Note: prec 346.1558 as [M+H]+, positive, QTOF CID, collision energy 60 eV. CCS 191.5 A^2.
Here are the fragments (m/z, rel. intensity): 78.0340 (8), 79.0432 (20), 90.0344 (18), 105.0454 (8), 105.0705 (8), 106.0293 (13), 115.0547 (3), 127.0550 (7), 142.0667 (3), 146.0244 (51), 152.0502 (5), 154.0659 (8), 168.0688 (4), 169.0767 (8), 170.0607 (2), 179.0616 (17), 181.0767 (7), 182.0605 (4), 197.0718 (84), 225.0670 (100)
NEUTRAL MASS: 345.1477
PRECURSOR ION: C21H20N3O2+
FRAGMENTS: 225.0670 C13H9N2O2+, 197.0718 C12H9N2O+, 179.0616 C12H7N2+, 146.0244 C8H4NO2+, 106.0293 C6H4NO+, 90.0344 C6H4N+, 79.0432 C5H5N+, 78.0340 C5H4N+
FORMULA: C21H19N3O2
RDBE: 14
GROUPS: amide, benzene ring, pyridine
SMILES: c1cccc(C(C)NC(=O)c2ccccc2NC(=O)c2ccncc2)c1
